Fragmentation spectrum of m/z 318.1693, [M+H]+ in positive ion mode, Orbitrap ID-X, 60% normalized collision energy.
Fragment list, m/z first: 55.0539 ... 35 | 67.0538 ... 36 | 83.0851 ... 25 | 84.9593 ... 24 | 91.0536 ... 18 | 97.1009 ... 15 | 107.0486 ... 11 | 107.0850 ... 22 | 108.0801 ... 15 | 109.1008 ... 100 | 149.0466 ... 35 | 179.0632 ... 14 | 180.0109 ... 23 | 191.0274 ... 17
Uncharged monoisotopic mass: 317.1627. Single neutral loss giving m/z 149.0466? C10H17O2. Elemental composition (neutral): C18H23NO4. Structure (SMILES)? COc1ccc(C)cc1NC(=O)C12CCC(C)(C(=O)O1)C2(C)C. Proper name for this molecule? N-(2-methoxy-5-methylphenyl)-4,7,7-trimethyl-3-oxo-2-oxabicyclo[2.2.1]heptane-1-carboxamide.
